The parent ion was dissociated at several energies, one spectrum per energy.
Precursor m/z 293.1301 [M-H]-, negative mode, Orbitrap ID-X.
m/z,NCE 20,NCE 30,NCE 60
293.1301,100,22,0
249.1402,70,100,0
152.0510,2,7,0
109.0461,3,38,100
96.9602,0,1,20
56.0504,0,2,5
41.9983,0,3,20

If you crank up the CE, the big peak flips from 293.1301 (C15H18FN2O3-) to 109.0461 (C7H6F-).
Q: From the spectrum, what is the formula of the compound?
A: C15H19FN2O3
Q: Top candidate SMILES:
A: Cc1cc(C(=O)N2CCCN(CC(=O)O)CC2)ccc1F
